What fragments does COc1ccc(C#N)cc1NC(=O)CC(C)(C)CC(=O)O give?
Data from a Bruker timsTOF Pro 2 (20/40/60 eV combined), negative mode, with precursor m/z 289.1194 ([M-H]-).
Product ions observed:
97.0664  9, 132.0331  100, 141.0557  10, 147.0563  36, 159.0202  13, 213.1040  26, 257.0935  8, 289.1198  31.
Collision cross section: 168.2
